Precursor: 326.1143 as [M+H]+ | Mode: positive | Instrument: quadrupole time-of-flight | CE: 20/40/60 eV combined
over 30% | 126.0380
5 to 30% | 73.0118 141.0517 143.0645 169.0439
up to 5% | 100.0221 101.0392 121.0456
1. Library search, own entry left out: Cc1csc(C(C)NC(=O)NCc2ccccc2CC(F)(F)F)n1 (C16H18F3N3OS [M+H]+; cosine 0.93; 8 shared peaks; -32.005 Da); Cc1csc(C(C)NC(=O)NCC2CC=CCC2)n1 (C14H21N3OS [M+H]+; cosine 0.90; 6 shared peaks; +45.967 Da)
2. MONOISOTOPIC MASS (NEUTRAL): 325.1060
3. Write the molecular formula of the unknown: C15H17F2N3OS
4. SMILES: Cc1csc(C(C)NC(=O)NC(C)c2ccc(F)cc2F)n1
